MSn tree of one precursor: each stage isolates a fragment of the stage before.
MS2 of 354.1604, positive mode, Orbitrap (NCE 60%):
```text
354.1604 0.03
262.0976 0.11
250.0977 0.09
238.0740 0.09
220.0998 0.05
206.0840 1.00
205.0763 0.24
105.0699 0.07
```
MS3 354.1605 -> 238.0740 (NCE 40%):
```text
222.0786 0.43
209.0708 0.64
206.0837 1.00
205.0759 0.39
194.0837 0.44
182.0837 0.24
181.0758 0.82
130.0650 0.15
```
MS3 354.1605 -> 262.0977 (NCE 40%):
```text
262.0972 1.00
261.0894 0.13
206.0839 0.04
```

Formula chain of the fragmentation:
C23H20N3O+ -(C7H8)-> C16H12N3O+
Precursor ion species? [M+H]+. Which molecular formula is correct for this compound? C23H19N3O. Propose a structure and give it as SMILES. O=C(NCCc1ccccc1)c1cc(-c2cccnc2)nc2ccccc12.
